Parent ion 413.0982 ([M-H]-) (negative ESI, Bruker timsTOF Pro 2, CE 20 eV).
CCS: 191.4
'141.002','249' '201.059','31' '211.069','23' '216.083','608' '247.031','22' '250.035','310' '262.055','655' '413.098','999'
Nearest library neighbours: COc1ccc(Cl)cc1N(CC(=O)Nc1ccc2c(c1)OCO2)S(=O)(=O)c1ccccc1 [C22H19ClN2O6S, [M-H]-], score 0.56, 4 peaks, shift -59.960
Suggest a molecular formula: C21H19FN2O4S
Which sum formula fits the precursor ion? C21H18FN2O4S-
Peak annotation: 262.055 C13H12NO3S-, 141.002 C6H5O2S-
Enter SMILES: COc1ccccc1N(CC(=O)Nc1cccc(F)c1)S(=O)(=O)c1ccccc1
